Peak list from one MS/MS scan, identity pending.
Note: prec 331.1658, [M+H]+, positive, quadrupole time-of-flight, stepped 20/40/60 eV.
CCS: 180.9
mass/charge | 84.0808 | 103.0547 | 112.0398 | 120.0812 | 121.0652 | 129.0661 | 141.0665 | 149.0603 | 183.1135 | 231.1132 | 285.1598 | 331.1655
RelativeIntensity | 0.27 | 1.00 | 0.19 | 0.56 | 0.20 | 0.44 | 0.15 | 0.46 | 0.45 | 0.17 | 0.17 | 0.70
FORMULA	C18H22N2O4
SMILES	CC(NC(=O)C1CC(=O)N(CC2CC2)C1)(C(=O)O)c1ccccc1
NAME	2-{[1-(cyclopropylmethyl)-5-oxopyrrolidin-3-yl]formamido}-2-phenylpropanoic acid
